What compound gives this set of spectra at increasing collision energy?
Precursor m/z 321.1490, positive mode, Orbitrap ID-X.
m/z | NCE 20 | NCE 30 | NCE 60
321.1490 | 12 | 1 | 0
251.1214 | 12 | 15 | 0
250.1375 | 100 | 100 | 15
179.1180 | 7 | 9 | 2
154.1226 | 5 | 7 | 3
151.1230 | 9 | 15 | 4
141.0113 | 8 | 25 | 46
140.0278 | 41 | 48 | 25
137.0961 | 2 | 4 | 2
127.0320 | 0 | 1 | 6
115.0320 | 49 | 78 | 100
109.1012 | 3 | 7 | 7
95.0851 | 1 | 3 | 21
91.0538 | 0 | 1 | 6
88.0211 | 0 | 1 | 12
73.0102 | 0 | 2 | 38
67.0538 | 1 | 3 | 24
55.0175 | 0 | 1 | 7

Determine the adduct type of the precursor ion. [M+H]+
Fragment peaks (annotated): 251.1214 C13H19N2OS+, 141.0113 C5H5N2OS+, 115.0320 C4H7N2S+, 95.0851 C7H11+, 67.0538 C5H7+
What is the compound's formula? C14H20N6OS
Write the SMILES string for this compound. Cc1cnc(NC(=O)CC2(Cn3cnnn3)CCCCC2)s1
